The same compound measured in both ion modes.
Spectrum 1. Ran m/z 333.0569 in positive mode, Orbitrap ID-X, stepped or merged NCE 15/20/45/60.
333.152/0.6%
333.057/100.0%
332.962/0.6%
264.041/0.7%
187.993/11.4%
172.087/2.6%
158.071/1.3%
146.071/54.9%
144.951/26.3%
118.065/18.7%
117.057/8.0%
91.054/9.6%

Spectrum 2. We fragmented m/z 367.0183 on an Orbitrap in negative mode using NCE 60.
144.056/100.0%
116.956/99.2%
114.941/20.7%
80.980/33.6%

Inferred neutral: 332.0496 from 333.0569 as [M+H]+, 332.0489 from 367.0183 as [M+Cl]-
1. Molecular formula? C15H13ClN4OS
2. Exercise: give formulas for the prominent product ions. from the [M+H]+ precursor, 187.993 C7H7ClNOS+; 146.071 C8H8N3+; 144.951 C5H2ClOS+
3. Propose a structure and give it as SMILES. O=C(NCCn1ccc(-c2ccncc2)n1)c1ccc(Cl)s1
